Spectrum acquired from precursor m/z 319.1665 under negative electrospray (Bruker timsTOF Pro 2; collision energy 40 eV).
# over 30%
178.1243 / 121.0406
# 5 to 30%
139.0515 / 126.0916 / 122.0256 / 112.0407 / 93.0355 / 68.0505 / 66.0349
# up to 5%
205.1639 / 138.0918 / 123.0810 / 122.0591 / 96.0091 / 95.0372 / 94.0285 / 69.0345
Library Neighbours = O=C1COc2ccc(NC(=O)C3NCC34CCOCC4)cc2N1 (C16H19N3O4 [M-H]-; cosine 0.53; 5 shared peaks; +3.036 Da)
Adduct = [M-H]-
Formula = C17H24N2O4
Precursor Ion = C17H23N2O4-
Smiles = O=C(N)c1ccc(CNC(=O)C2CC(O)(C3CCCCC3)C2)o1
